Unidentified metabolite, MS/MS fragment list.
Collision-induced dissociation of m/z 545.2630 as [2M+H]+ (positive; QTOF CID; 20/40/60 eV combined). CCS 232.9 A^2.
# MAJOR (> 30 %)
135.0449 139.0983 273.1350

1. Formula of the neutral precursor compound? C14H16N4O2
2. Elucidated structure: C1C(c2nnc[nH]2)CCN1C(=O)c1ccc(O)c(C)c1
3. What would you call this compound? 2-methyl-4-[3-(4H-1,2,4-triazol-3-yl)pyrrolidine-1-carbonyl]phenol
